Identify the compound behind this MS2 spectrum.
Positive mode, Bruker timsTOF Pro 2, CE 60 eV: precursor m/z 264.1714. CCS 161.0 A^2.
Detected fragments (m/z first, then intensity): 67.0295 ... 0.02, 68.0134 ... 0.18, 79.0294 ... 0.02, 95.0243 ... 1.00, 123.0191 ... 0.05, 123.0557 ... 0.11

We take [M+H]+, so the intact neutral weighs 264.1714 - 1.0073 = 263.1641 Da.
The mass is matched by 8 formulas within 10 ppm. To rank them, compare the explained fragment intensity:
C14H21N3O2 +2.8 ppm, 100%
C12H26NO3P -3.4 ppm, 87%
C13H26ClNO2 -4.1 ppm, 85%
C9H22ClN7 +6.1 ppm, 84%
Top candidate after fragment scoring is C14H21N3O2 at +2.8 ppm with RDBE 6.
Consistent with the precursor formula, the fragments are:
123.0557 C6H7N2O+, loss of C8H15NO
123.0191 C5H3N2O2+, loss of C9H19N
95.0243 C4H3N2O+, loss of C10H19NO
68.0134 C3H2NO+, loss of C11H20N2O
Substructure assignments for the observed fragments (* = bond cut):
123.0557 *c1cnc(OCC)cn1
123.0191 *Oc1cnc(C(*)=O)cn1
95.0243 *Oc1cnc(*)cn1
Final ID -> CCOc1cnc(C(=O)N2CCCCC(C)C2)cn1 | C14H21N3O2
